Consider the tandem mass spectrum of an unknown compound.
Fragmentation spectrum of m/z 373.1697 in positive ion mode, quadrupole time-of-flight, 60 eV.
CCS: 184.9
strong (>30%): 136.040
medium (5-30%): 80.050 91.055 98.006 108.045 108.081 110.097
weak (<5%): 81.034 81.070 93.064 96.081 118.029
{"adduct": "[M+H]+", "formula": "C19H24N4O2S", "smiles": "Cc1cc(=O)[nH]cc1C(=O)N1CCC2(CC1)CC2N(C)Cc1nccs1"}
